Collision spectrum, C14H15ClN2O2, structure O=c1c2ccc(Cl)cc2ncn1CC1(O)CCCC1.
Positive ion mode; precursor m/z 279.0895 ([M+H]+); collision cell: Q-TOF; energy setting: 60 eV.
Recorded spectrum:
# m/e	Int.
181.017	100
163.006	25
154.006	65
135.996	34
126.011	60
99.000	29
90.034	25
